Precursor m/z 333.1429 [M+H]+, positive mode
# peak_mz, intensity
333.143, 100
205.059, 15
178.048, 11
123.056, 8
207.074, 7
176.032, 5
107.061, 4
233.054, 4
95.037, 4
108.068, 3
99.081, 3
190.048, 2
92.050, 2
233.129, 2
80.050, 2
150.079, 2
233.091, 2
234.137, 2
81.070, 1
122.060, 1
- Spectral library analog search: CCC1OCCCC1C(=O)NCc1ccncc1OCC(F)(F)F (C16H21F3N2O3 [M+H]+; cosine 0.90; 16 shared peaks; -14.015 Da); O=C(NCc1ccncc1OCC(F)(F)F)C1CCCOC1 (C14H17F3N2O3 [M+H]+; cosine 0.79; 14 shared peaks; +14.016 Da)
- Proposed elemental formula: C15H19F3N2O3
- Ion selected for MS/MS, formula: C15H20F3N2O3+
- Unsaturation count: 6
- Structural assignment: CC1OCCCC1C(=O)NCc1ccncc1OCC(F)(F)F
- Instrument: Bruker timsTOF Pro 2
- Which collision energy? 20/40/60 eV combined
- Collision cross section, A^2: 177.7
